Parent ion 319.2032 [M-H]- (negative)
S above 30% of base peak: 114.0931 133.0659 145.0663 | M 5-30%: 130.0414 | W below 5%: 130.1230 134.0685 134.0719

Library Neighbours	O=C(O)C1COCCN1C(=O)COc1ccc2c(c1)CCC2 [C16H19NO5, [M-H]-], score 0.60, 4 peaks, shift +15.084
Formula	C18H28N2O3
Precursor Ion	C18H27N2O3-
Fragments	145.0663 C10H9O-; 133.0659 C9H9O-; 114.0931 C6H12NO-
Name	1-[(3,4-dihydro-2H-1-benzopyran-4-yl)methyl]-3-(2-hydroxy-2-methylpropyl)-3-(propan-2-yl)urea
Smiles	CC(C)N(CC(C)(C)O)C(=O)NCC1CCOc2ccccc21
Instrument	Bruker timsTOF Pro 2
Collision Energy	40 eV
Ccs	182.3
